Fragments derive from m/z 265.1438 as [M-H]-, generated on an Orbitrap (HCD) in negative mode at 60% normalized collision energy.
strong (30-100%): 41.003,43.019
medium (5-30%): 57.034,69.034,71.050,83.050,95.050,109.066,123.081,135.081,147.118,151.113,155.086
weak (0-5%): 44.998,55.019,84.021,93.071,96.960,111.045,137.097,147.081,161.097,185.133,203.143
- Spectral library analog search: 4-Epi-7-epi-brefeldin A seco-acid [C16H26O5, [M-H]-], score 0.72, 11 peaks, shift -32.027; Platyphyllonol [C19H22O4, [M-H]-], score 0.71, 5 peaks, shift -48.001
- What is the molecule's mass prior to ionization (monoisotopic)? 266.1518
- Candidate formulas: C10H23ClN4O2 (+0.5 ppm), C9H23N4O3P (+1.1 ppm), C13H24F2OS (-1.9 ppm), C15H22O4 (-2.8 ppm); 6 CHNOPSFCl formulas within 5 ppm
- Elemental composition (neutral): C15H22O4
- What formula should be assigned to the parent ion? C15H21O4-
- Which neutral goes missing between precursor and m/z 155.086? C3H10O4
- Compound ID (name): 2-((1S,3aR,4S,6S,7R,8aR)-1-Hydroxy-4,8a-dimethyloctahydro-1H-3a,6-epoxyazulen-7-yl)prop-2-enoic acid
- Report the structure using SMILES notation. C=C(C(=O)O)C1CC2(C)C(O)CCC23OC1CC3C
